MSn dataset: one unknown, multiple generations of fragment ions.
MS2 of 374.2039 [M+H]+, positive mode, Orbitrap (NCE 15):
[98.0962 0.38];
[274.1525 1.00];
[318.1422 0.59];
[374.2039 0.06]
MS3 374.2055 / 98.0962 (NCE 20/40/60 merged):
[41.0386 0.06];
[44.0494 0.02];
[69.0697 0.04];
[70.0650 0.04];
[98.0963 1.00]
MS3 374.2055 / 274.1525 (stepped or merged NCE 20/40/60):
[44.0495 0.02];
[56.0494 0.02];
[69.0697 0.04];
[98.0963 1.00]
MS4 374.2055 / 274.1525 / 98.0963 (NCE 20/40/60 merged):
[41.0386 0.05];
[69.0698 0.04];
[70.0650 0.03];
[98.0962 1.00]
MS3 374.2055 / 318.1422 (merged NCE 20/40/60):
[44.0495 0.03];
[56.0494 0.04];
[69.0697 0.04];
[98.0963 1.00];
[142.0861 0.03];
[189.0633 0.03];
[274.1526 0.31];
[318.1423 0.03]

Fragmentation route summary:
C18H27F3N3O2+, minus C12H15F3N2O2 gives C6H12N+
C18H27F3N3O2+, minus C5H8O2 gives C13H19F3N3+, minus C7H7F3N2 gives C6H12N+
C18H27F3N3O2+, minus C4H8 gives C14H19F3N3O2+
Empirical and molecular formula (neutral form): C18H26F3N3O2
Proposed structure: CN(CC1CCN(C(=O)OC(C)(C)C)CC1)c1cc(C(F)(F)F)ccn1
